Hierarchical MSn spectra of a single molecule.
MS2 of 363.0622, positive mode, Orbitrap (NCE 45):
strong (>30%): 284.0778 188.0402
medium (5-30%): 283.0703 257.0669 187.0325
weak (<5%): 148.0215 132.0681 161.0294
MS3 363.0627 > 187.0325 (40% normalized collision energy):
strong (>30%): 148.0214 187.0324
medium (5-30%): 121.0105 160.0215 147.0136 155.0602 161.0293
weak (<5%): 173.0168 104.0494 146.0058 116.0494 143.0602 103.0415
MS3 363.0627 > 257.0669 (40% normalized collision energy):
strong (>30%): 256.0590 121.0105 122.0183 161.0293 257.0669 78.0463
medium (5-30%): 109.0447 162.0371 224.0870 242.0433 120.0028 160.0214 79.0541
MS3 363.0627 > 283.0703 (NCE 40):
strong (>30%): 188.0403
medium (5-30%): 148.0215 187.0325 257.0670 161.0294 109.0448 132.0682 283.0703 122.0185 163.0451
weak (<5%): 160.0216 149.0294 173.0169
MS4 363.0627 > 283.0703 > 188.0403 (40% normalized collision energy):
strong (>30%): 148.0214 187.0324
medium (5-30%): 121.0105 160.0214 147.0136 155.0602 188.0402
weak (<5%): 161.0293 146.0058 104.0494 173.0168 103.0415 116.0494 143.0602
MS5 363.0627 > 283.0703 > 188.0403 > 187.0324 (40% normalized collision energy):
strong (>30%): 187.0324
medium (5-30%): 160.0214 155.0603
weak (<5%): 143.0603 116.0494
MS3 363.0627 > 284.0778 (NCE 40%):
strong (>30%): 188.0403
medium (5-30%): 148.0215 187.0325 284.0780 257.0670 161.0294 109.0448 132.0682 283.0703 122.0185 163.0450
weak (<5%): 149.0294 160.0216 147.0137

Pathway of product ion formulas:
C17H16FN2O2S2+ -(C7H9FO2S)-> C10H7N2S+
C17H16FN2O2S2+ -(CH4O2S)-> C16H12FN2S+ -(C6H4F)-> C10H8N2S+ -(H)-> C10H7N2S+
C17H16FN2O2S2+ -(CH3O2S)-> C16H13FN2S+
ADDUCT	[M+H]+
FORMULA	C17H15FN2O2S2
SMILES	CS(=O)(=O)Nc1ccc(-c2csc(Cc3ccc(F)cc3)n2)cc1
